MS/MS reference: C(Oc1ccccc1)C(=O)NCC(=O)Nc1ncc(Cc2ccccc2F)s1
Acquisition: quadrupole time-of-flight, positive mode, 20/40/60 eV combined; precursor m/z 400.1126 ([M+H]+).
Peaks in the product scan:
>30% | 209.0548 [C10H10FN2S+]
5-30% | 107.0494 [C7H7O+]	109.0453 [C7H6F+]	211.0515	400.1139 [C20H19FN3O3S+]
<5% | 77.0390 [C6H5+]	221.0544 [C11H10FN2S+]	382.1025 [C20H17FN3O2S+]
Ion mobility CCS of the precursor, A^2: 200.1
